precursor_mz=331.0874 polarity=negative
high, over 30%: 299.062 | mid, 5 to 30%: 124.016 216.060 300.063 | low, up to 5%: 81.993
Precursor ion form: [M-H]-
Formulas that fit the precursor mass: C15H16N4O3S (+1.1 ppm), C17H17ClF4 (-2.5 ppm), C18H12F4N2 (+3.1 ppm); 80 CHNOPSFCl formulas within 10 ppm
Which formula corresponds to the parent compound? C15H16N4O3S
Which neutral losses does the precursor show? CH4O (methanol) to 299.062
Substructures: amide; methoxy; carbamate; benzene ring
What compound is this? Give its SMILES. COC(=O)NCC(=O)Nc1nnc(C2(c3ccccc3)CC2)s1
Structure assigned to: methyl N-({[5-(1-phenylcyclopropyl)-1,3,4-thiadiazol-2-yl]carbamoyl}methyl)carbamate
MS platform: Bruker timsTOF Pro 2
Collision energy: stepped 20/40/60 eV
Collision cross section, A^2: 186.6
